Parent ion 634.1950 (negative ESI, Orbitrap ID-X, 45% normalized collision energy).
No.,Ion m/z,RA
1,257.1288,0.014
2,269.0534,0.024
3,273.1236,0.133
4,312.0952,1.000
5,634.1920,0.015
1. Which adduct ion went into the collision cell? [M-H]-
2. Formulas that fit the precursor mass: C29H32F3N5O6S (-0.4 ppm), C35H39ClNO4PS (-0.5 ppm), C22H36ClF2N5O12 (+0.9 ppm), C21H40ClF2NO16 (+3.0 ppm); 428 CHNOPSFCl formulas within 5 ppm
3. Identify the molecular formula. C29H32F3N5O6S
4. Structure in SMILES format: O=C1NC(c2ccc(OC(F)(F)F)cc2)=NC12CCN(S(=O)(=O)CCc1c(C)cc(N3C(=O)NC(=O)C3(C)C)cc1C)CC2
